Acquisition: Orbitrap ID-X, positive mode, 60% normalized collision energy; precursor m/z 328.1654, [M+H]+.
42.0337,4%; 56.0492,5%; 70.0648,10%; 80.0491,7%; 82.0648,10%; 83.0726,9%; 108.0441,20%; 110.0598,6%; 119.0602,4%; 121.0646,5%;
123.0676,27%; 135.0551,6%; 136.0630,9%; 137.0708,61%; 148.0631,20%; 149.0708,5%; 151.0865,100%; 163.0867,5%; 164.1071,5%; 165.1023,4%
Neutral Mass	327.1583
Formula	C18H21N3O3
Fragments	151.0865 C8H11N2O+, 148.0631 C8H8N2O+, 137.0708 C7H9N2O+, 136.0630 C7H8N2O+, 108.0441 C6H6NO+, 83.0726 C5H9N+, 82.0648 C5H8N+, 70.0648 C4H8N+
Rdbe	10
Smiles	c1cc(N2CCN(CCOc3ccccc3)CC2=O)cc(OC)n1
